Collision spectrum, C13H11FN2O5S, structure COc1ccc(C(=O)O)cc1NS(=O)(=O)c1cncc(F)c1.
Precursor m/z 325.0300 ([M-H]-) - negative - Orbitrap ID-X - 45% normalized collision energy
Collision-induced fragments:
- major: 96.025 [C5H3FN-] 159.987 201.046 202.054 245.036 246.044
- moderate: 123.008 149.011 [C7H3NO3-] 151.027 [C7H5NO3-] 175.043 191.038 205.041
- minor: 105.021 [C6H3NO-] 174.959 182.048 183.011 206.061 246.011 310.006 [C12H7FN2O5S-]
